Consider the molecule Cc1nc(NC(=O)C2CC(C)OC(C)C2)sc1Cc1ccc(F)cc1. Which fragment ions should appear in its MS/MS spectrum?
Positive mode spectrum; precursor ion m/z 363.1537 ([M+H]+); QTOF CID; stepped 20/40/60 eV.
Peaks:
95.0862 (3), 109.0452 (17), 223.0711 (100), 249.0511 (16), 345.1452 (4), 363.1554 (77)
